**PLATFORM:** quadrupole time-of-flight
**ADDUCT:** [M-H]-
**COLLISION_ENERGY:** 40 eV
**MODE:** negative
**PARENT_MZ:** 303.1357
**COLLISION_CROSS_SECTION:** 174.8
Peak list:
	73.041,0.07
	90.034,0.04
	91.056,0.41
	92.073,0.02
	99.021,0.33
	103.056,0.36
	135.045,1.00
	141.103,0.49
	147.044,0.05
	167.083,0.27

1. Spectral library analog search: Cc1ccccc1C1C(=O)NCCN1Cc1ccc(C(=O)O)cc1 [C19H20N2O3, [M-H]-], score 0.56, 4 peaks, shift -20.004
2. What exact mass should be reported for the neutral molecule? 304.1423
3. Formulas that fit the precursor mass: C16H20N2O4 (+2.2 ppm), C7H19F3N8S (+8.0 ppm), C11H18F2N6O2 (-9.7 ppm); 29 CHNOPSFCl formulas within 10 ppm
4. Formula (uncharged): C16H20N2O4
5. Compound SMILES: C(=O)(Cc1cccc(C(=O)O)c1)NCC(=O)N1CCCCC1
